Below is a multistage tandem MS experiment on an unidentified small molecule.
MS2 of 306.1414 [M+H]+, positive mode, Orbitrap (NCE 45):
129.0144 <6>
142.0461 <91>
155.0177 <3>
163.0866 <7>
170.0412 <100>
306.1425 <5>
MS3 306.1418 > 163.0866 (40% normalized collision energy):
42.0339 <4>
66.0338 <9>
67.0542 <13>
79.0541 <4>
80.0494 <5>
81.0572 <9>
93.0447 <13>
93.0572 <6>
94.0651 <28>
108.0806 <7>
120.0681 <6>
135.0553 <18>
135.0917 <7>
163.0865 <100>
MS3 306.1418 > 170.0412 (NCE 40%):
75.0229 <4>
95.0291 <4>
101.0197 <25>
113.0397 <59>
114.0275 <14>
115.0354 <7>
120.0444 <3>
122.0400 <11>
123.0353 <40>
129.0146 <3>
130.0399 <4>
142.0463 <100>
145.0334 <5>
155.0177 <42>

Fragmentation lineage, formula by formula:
C16H18F2N3O+ -(C7H7F2N)-> C9H11N2O+
C16H18F2N3O+ -(C8H12N2)-> C8H6F2NO+
Which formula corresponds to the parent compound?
C16H17F2N3O
Tentative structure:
CN(C(=O)c1c2c(nn1C)CCCC2)c1cc(F)ccc1F
